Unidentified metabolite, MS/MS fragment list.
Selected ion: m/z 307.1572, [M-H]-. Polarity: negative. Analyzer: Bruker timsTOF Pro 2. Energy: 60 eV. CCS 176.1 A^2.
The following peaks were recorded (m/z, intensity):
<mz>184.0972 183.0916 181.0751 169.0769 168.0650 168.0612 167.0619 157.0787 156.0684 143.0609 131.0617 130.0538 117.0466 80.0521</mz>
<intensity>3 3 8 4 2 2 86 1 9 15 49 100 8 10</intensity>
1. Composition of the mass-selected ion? C18H19N4O-
2. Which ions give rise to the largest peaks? 167.0619 C11H7N2-, 131.0617 C8H7N2-, 130.0538 C8H6N2-
3. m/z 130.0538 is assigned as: C8H6N2-
4. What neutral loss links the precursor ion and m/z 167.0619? C7H12N2O
5. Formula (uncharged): C18H20N4O
6. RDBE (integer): 11
7. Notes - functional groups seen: amide, benzene ring, piperidine, imidazole
8. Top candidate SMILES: Cn1cccc1C(=O)N1CCCCC1c1nc2ccccc2[nH]1
